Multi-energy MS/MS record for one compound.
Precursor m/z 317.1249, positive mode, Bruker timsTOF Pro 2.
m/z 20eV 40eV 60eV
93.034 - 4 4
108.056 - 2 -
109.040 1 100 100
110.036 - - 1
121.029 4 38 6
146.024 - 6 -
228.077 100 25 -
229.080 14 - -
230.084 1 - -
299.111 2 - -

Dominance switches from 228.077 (C12H10N3O2+) to 109.040 (C5H5N2O+) across the collision energy range.
{"adduct": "[M+H]+", "fragments": "228.077 C12H10N3O2+, 109.040 C5H5N2O+", "formula": "C15H16N4O4", "smiles": "Cn1nccc1C(=O)Nc1ccc(C(=O)NCCC(=O)O)cc1", "name": "3-{[4-(1-methyl-1H-pyrazole-5-amido)phenyl]formamido}propanoic acid"}
